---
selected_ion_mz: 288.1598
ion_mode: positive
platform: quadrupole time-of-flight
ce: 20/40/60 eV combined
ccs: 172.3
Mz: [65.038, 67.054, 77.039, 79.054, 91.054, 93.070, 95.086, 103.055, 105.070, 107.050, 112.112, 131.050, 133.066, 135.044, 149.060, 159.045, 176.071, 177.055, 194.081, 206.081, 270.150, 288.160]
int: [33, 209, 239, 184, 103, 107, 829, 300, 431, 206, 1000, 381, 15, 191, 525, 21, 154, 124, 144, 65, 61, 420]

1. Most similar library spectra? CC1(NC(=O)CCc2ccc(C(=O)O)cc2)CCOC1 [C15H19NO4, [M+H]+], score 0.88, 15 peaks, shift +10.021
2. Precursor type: [M+H]+
3. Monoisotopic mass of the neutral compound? 287.1521
4. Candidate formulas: C17H21NO3 (+1.3 ppm), C7H19F2N7O3 (+2.7 ppm), C12H21F4NO2 (+5.9 ppm); 16 CHNOPSFCl formulas within 10 ppm
5. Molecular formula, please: C17H21NO3
6. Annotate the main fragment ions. 149.060 C9H9O2+, 131.050 C9H7O+, 112.112 C7H14N+, 105.070 C8H9+, 95.086 C7H11+
7. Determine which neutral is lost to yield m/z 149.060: C8H13NO
8. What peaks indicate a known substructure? 77.039 = phenyl
9. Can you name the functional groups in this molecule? carboxylic acid, amide, benzene ring
10. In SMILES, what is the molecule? O=C(CCc1ccc(C(=O)O)cc1)NCC1CC=CCC1
